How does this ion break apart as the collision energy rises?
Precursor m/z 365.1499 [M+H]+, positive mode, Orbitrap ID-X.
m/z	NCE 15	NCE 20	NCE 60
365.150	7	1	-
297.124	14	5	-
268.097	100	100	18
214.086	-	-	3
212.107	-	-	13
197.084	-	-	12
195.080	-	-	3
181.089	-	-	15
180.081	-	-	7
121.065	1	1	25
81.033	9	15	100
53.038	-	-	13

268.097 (C16H14NO3+) dominates at low energy and 81.033 (C5H5O+) at high energy.
Fragments	297.124 C17H17N2O3+; 268.097 C16H14NO3+; 212.107 C14H14NO+; 197.084 C13H11NO+; 181.089 C13H11N+; 121.065 C8H9O+; 81.033 C5H5O+; 53.038 C4H5+
Formula	C21H20N2O4
Smiles	O(C)c1ccc(CC(=O)Nc2cccc(C(=O)NCc3ccco3)c2)cc1
